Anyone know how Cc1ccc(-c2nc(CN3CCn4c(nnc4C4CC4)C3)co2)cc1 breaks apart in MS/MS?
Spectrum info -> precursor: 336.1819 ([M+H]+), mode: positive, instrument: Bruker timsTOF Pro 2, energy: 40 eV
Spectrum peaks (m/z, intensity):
[117.0700, 100]
[164.1060, 46]
[199.1238, 37]
[144.0810, 25]
[163.0983, 23]
[158.0966, 21]
[172.0761, 13]
[149.0829, 10]
[115.0541, 10]
[143.0731, 8]
[184.0990, 7]
